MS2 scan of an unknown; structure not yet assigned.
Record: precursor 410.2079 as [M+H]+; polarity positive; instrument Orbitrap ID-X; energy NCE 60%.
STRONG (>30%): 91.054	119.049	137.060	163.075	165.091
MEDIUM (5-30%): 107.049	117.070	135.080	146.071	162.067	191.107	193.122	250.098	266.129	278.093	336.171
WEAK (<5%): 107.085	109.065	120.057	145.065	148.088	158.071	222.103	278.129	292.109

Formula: C23H27N3O4
Smiles: CCOC(=O)c1nc(NCCc2ccc(OCC)c(OCC)c2)c2ccccc2n1
Name: ethyl 4-{[2-(3,4-diethoxyphenyl)ethyl]amino}quinazoline-2-carboxylate
